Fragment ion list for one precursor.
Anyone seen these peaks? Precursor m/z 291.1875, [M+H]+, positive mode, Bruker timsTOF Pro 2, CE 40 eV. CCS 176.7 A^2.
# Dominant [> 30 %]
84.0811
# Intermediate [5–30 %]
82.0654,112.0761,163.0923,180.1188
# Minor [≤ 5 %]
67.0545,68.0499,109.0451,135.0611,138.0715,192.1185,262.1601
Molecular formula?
C17H23FN2O
Output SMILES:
Fc1ccc(C2CC(C)N(C(=O)C3(C)CCNC3)C2)cc1
Record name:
4-(4-fluorophenyl)-2-methyl-1-(3-methylpyrrolidine-3-carbonyl)pyrrolidine
